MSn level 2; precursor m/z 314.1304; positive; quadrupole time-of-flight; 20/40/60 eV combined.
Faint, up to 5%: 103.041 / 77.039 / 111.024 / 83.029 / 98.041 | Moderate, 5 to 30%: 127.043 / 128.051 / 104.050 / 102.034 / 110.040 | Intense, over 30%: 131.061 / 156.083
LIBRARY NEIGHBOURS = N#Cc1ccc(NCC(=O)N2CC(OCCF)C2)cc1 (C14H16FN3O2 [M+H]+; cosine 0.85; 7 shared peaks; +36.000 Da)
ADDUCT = [M+H]+
NEUTRAL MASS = 313.1227
FORMULA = C17H16FN3O2
PRECURSOR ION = C17H17FN3O2+
FRAGMENTS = 156.083 C8H11FNO+; 131.061 C8H7N2+; 128.051 C6H7FNO+; 127.043 C6H6FNO+; 104.050 C7H6N+
SMILES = CCOc1cc(F)ccc1NC(=O)CNc1ccc(C#N)cc1
NAME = 2-[(4-cyanophenyl)amino]-N-(2-ethoxy-4-fluorophenyl)acetamide
